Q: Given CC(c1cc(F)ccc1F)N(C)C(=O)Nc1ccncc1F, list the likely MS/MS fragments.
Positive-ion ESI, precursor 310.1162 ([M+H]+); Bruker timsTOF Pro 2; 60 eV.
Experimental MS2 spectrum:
High: 101.0388; 113.0513; 121.0454. Mid: 75.0229; 95.0291; 96.0247; 129.0451; 139.0310; 141.0517. Low: 74.0152.
